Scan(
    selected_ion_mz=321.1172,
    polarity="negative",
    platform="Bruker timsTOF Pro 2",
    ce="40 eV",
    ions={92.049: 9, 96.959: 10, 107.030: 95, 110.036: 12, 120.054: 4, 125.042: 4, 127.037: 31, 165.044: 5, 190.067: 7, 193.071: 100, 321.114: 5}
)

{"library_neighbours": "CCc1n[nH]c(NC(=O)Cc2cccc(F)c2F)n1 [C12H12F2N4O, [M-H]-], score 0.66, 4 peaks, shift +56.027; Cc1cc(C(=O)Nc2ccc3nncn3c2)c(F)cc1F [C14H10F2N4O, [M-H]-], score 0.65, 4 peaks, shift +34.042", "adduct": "[M-H]-", "candidate_formulas": "C16H20FN2O2P (-0.5 ppm), C15H16F2N4O2 (+1.1 ppm), C11H23N4O3PS (+5.1 ppm), C16H25Cl2FO (-6.7 ppm); 52 CHNOPSFCl formulas within 10 ppm", "formula": "C15H16F2N4O2", "fragments": "193.071 C8H9N4O2-; 190.067 C11H9FNO-; 127.037 C7H5F2-; 110.036 C4H4N3O-; 107.030 C7H4F-", "rdbe": "9", "smiles": "Cc1n[nH]c(C2OCCC2NC(=O)c2cc(C)c(F)cc2F)n1"}
